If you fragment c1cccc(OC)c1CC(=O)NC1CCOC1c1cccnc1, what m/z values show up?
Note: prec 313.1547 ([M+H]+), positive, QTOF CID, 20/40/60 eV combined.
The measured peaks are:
strong (>30%): 91.054 [C7H7+] 121.066 [C8H9O+] 148.076 [C9H10NO+] 165.103 [C9H13N2O+] 313.155 [C18H21N2O3+]
medium (5-30%): 130.066 [C9H8N+] 135.092 [C8H11N2+] 147.092 [C9H11N2+]
